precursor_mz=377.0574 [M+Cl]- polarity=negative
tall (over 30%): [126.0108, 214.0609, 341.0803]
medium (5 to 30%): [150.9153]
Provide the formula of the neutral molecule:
C17H15ClN4O2
Annotate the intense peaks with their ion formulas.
341.0803 C17H14ClN4O2-
Q: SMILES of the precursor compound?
Cn1nc(CNC(=O)Nc2ccccc2Cl)c2ccccc2c1=O
Instrument:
Orbitrap ID-X
Collision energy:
NCE 15/20/60 merged
